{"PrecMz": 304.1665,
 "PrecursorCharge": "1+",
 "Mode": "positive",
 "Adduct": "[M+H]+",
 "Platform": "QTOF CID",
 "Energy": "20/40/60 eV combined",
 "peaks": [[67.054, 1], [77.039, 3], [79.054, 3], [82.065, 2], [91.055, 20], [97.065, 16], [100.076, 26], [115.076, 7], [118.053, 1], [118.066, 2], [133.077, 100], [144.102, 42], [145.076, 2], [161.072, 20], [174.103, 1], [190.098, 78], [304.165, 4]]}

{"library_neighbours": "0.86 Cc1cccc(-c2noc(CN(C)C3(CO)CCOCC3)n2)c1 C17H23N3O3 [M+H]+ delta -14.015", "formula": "C16H21N3O3", "precursor_ion": "C16H22N3O3+", "smiles": "Cc1cccc(-c2noc(CNC3(CO)CCOCC3)n2)c1"}
